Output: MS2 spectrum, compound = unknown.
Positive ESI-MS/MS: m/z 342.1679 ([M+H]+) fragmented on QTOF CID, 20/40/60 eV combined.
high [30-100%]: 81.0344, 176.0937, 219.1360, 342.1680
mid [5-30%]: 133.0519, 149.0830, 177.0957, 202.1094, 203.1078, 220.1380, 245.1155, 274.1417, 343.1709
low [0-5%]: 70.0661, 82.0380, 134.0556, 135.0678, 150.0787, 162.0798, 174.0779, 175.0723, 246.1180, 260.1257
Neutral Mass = 341.1600
Precursor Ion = C16H20N7O2+
Fragments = 219.1360 C10H15N6+, 176.0937 C8H10N5+, 81.0344 C5H5O+
Formula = C16H19N7O2
Rdbe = 11
Groups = urea, piperazine, furan, pyrazole, pyrimidine
Smiles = Cn1ncc2c(N3CCN(C(=O)NCc4ccco4)CC3)ncnc21
